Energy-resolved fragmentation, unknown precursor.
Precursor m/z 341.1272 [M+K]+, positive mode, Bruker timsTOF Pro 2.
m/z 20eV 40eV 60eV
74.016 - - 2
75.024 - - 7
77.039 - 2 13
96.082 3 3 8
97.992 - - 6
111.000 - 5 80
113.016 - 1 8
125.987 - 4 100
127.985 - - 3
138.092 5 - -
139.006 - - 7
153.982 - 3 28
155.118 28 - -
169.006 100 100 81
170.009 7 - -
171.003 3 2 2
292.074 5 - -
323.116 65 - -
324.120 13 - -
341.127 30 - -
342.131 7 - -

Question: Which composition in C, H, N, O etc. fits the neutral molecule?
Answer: C17H22N2O3
Question: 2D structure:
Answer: O=C(CC1CCCCO1)Nc1ccccc1N1CCCC1=O
